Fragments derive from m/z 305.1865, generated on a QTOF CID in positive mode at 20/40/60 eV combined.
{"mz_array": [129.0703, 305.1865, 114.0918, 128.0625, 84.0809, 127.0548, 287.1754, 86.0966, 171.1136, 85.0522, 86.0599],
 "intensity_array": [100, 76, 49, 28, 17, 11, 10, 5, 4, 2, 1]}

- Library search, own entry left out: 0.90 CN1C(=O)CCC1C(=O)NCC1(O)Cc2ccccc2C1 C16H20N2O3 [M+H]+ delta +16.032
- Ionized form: [M+H]+
- What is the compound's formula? C17H24N2O3
- Report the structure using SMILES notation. CCN1CCOC(C(=O)NCC2(O)Cc3ccccc3C2)C1
